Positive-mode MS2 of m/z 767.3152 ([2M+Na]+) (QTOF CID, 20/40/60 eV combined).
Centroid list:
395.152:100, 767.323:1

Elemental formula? C19H24N4O2S
What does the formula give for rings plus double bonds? 10
